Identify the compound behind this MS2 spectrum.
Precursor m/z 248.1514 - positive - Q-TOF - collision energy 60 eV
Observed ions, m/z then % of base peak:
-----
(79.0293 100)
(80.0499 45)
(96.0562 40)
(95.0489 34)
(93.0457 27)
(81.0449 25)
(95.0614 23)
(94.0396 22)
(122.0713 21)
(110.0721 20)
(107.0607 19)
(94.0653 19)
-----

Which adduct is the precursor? [M+H]+. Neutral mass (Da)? 247.1433. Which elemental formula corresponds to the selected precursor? C12H18N5O+. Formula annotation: C12H17N5O. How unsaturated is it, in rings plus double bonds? 7. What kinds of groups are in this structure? aniline nitrogen, long alkyl chain. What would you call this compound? 6-(azocan-1-yl)-2H,3H-[1,2,4]triazolo[4,3-b]pyridazin-3-one. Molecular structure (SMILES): O=c1[nH]nc2ccc(N3CCCCCCC3)nn12.
